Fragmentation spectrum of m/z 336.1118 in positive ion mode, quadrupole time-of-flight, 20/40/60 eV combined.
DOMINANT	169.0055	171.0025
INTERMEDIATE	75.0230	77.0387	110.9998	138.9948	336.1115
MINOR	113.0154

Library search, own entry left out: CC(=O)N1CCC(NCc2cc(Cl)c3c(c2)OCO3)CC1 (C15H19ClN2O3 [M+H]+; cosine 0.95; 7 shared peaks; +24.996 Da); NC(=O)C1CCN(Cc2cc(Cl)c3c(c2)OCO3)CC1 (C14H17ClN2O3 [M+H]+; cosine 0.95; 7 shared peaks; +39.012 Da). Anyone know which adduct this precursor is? [M+H]+. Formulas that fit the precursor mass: C16H18ClN3O3 (+2.5 ppm), C8H23Cl2N7OS (-5.0 ppm), C13H18FNO8 (+8.6 ppm); 74 CHNOPSFCl formulas within 10 ppm. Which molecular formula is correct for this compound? C16H18ClN3O3. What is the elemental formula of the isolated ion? C16H19ClN3O3+. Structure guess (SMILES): Cc1noc(C2CCCN(Cc3cc(Cl)c4c(c3)OCO4)C2)n1. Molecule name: 1-[(7-chloro-1,3-dioxaindan-5-yl)methyl]-3-(3-methyl-1,2,4-oxadiazol-5-yl)piperidine.
